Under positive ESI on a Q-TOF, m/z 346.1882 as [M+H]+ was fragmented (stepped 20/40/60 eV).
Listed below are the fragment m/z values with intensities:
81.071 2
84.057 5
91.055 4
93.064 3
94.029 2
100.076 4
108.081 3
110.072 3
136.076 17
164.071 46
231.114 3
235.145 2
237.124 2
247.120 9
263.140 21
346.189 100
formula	C17H23N5O3
smiles	COC1CC(c2nncn2C)N(C(=O)c2noc3c2CCCCC3)C1
